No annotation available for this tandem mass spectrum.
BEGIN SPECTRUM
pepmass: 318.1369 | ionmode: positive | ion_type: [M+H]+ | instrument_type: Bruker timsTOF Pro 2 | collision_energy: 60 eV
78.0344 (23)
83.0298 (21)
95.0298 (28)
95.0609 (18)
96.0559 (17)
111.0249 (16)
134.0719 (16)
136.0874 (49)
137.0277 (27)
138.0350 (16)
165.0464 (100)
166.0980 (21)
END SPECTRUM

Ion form [M+H]+; neutral M computed as 318.1369 - 1.0073 = 317.1296.
A 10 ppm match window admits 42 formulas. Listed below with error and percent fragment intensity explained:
C12H17F2N5O3 -1.0 ppm, 100%
C15H16FN5O2 +2.6 ppm, 100%
C13H21FN3O3P -2.6 ppm, 100%
C10H17ClFN9 +5.3 ppm, 95%
C12H20FN5O2S -8.0 ppm, 100%
Coverage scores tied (C15H16FN5O2, C12H17F2N5O3); formula set to C15H16FN5O2 (+2.6 ppm, RDBE 10).
Explained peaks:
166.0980 C8H12N3O+, loss of C7H5FN2O
165.0464 C8H6FN2O+, loss of C7H11N3O
138.0350 C7H5FNO+, loss of C8H12N4O
136.0874 C7H10N3+, loss of C8H7FN2O2
96.0559 C4H6N3+, loss of C11H11FN2O2
Fragment-to-structure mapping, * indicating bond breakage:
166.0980 *CC1CCOC1c1nnc(C)[nH]1
165.0464 *CNc1nc2c(F)cccc2o1
138.0350 *c1nc2c(F)cccc2o1
96.0559 *C(*)c1nnc(C)[nH]1
The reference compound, C1(c2nnc(C)[nH]2)OCCC1CNc1nc2c(F)cccc2o1, has the formula C15H16FN5O2.
